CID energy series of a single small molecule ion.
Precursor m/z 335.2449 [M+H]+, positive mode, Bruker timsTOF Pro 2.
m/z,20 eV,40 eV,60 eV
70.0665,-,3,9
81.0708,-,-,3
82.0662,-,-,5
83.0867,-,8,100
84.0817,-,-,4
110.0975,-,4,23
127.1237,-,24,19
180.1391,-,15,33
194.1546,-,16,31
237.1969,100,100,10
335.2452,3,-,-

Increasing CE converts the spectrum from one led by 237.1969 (C14H25N2O+) to one led by 83.0867 (C6H11+).
1. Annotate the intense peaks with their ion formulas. 237.1969 C14H25N2O+; 194.1546 C12H20NO+; 180.1391 C11H18NO+; 127.1237 C7H15N2+; 110.0975 C7H12N+; 83.0867 C6H11+
2. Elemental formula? C18H30N4O2
3. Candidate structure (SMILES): CCc1nnc(C(C)N2CCC(NC(=O)C3CCCCC3)CC2)o1
